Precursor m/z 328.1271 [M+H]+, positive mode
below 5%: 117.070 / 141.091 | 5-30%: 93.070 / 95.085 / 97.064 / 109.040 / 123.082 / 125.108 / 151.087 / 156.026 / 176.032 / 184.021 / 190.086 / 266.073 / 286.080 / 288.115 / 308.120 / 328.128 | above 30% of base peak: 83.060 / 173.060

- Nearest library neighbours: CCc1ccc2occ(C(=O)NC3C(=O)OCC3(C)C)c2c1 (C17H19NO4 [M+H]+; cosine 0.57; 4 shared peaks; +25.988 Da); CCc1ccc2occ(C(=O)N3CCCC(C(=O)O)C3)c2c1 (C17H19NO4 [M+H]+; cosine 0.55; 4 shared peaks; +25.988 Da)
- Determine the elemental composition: C15H16F3N3O2
- Which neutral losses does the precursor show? FH (hydrogen fluoride) to 308.120
- Enter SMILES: CC(C)c1cc(C(=O)Nc2ccc(O)c(C(F)(F)F)c2)n(C)n1
- Name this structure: N-[4-hydroxy-3-(trifluoromethyl)phenyl]-1-methyl-3-(propan-2-yl)-1H-pyrazole-5-carboxamide
- Which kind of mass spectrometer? Bruker timsTOF Pro 2
- Collision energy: 40 eV
- Collision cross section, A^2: 180.2
